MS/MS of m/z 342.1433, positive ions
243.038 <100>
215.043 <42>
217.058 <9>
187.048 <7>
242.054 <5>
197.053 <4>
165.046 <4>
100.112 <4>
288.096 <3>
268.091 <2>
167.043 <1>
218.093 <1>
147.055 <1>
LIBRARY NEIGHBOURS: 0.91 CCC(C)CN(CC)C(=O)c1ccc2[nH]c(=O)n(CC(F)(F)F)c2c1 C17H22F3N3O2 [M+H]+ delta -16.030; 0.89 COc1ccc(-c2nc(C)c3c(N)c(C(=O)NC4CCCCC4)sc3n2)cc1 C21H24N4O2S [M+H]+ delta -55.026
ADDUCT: [M+H]+
NEUTRAL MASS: 341.1351
CANDIDATE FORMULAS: C12H24ClN3O6 (+1.9 ppm), C16H18F3N3O2 (+2.7 ppm), C13H22F3N3O2S (-7.2 ppm), C19H15N7 (-8.4 ppm); 57 CHNOPSFCl formulas within 10 ppm
FORMULA: C16H18F3N3O2
SMILES: CCN(CC1CC1)C(=O)c1ccc2[nH]c(=O)n(CC(F)(F)F)c2c1
NAME: N-(cyclopropylmethyl)-N-ethyl-2-oxo-3-(2,2,2-trifluoroethyl)-2,3-dihydro-1H-1,3-benzodiazole-5-carboxamide
INSTRUMENT: Bruker timsTOF Pro 2
COLLISION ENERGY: 40 eV
CCS: 176.0
